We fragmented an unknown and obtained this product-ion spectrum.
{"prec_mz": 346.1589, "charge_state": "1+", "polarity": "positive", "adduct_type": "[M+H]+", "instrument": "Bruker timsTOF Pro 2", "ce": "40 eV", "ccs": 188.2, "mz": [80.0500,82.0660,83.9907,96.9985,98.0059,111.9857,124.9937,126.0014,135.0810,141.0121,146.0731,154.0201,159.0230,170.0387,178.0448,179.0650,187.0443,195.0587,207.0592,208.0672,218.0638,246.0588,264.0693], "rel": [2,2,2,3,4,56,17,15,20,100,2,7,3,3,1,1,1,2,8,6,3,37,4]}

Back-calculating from [M+H]+, 346.1589 - 1.0073 yields a neutral mass of 345.1516 Da.
Considering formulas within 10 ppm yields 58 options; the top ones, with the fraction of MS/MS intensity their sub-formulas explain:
C18H23N3O2S +1.5 ppm, 98%
C13H24ClN7S +4.0 ppm, 96%
C11H20FN9OS +6.0 ppm, 97%
C18H23N3O2S explains the most fragment signal, so it is taken as the formula (+1.5 ppm, 9 rings plus double bonds).
Working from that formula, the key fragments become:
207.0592 C10H11N2OS+, loss of C8H13NO
154.0201 C6H6N2OS+, loss of C12H18NO
141.0121 C5H5N2OS+, loss of C13H19NO
135.0810 C9H11O+, loss of C9H13N3OS
126.0014 C5H4NOS+, loss of C13H20N2O
124.9937 C5H3NOS+, loss of C13H21N2O
111.9857 C4H2NOS+, loss of C14H22N2O
Explained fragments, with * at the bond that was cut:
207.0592 *Cc1nc(C(=O)N2CCC(*)CC2)cs1
141.0121 *C(=O)c1csc(CN)n1
135.0810 *C(*)Oc1cc(C)ccc1C
126.0014 *Cc1nc(C(*)=O)cs1
We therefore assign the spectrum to Cc1ccc(C)c(OC2CCN(C(=O)c3csc(CN)n3)CC2)c1, a compound of formula C18H23N3O2S.
